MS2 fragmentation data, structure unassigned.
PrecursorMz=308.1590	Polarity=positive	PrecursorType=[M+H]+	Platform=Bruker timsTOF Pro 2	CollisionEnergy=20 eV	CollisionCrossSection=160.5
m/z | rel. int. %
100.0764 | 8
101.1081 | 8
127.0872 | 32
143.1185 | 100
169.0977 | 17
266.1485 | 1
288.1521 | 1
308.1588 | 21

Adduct [M+H]+ -> M = 308.1590 - 1.0073 = 307.1517 Da
20 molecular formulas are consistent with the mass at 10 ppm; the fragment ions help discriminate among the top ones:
C13H20F3N3O2 +3.1 ppm, 100%
C11H17N9O2 +3.9 ppm, 99%
C15H21N3O4 -4.8 ppm, 99%
In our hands C13H20F3N3O2 and C11H17N9O2 covered the product ions equally; we went with C13H20F3N3O2 (+3.1 ppm, RDBE 4).
Diagnostic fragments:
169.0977 C8H13N2O2+, loss of C5H8F3N
143.1185 C7H15N2O+, loss of C6H6F3NO
127.0872 C6H11N2O+, loss of C7H10F3NO
101.1081 C5H13N2+, loss of C8H8F3NO2
100.0764 C5H10NO+, loss of C8H11F3N2O
Annotation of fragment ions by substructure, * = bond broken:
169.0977 *C(=O)N1CCCN(C(C)=O)CC1
143.1185 *N1CCCN(C(C)=O)CC1
101.1081 *N1CCCN(*)CC1
The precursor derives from 4-acetyl-N-{[1-(trifluoromethyl)cyclopropyl]methyl}-1,4-diazepane-1-carboxamide (C13H20F3N3O2), SMILES CC(=O)N1CCCN(C(=O)NCC2(C(F)(F)F)CC2)CC1.
